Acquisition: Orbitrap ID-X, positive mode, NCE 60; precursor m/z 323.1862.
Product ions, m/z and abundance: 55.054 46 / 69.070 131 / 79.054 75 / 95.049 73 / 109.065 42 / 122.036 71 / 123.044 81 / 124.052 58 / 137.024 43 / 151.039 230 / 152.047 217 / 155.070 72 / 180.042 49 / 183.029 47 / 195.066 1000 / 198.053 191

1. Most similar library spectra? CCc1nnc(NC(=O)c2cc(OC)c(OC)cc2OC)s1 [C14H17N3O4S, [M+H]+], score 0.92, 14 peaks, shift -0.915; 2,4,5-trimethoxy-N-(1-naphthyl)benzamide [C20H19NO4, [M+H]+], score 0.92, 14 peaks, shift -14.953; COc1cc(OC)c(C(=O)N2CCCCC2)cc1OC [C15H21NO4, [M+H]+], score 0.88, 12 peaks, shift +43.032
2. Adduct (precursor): [M+H]+
3. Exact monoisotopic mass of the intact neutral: 322.1780
4. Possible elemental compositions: C19H22N4O (-1.4 ppm), C18H26O5 (+2.8 ppm), C12H19FN10 (+3.4 ppm), C16H23FN4O2 (-4.9 ppm); 13 CHNOPSFCl formulas within 5 ppm
5. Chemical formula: C18H26O5
6. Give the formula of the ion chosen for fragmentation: C18H27O5+
7. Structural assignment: COc1cc(OC)c(C(=O)OC2CC(C)CC(C)C2)cc1OC
